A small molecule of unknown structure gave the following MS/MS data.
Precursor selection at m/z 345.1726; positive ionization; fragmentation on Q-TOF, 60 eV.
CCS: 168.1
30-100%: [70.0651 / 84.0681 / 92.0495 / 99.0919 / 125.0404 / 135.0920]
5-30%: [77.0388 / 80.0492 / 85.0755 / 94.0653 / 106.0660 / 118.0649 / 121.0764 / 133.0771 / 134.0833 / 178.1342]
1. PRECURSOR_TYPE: [M+H]+
2. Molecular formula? C18H21FN4O2
3. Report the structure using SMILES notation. O=C(NCc1ccc(O)c(F)c1)N1CCN(Cc2ccccn2)CC1
